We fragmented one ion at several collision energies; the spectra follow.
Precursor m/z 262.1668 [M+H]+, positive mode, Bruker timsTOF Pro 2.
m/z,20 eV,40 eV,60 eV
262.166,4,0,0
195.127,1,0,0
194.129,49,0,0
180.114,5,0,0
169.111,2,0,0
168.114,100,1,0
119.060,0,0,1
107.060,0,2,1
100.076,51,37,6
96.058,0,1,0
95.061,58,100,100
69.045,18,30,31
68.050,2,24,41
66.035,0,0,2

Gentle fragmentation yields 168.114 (C8H14N3O+) as the main ion, while stronger fragmentation makes 95.061 (C5H7N2+) the main ion.
fragments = 194.129 C10H16N3O+; 168.114 C8H14N3O+; 100.076 C5H10NO+; 95.061 C5H7N2+; 69.045 C3H5N2+; 68.050 C4H6N+
formula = C13H19N5O
smiles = COC1CC(c2ncc[nH]2)N(Cc2c[nH]nc2C)C1
